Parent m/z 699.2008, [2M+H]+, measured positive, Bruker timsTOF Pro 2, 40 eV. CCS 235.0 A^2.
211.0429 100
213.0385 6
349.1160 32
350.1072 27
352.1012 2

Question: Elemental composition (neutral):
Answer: C15H18F3NO3S
Question: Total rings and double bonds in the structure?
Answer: 6
Question: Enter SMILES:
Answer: Cc1cc(S(C)(=O)=O)cc(C(=O)N(CC(F)(F)F)C2CC2)c1C
